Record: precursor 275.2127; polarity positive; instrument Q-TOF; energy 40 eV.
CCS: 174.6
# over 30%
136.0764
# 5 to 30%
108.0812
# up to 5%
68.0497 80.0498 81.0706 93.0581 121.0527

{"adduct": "[M+H-H2O]+", "neutral_mass": "292.2151", "formula": "C17H28N2O2", "precursor_ion": "C17H27N2O+", "name": "N-[2-(1-hydroxycyclopentyl)-2-methylpropyl]-2-(propan-2-yl)-1H-pyrrole-3-carboxamide", "smiles": "CC(C)c1[nH]ccc1C(=O)NCC(C)(C)C1(O)CCCC1"}
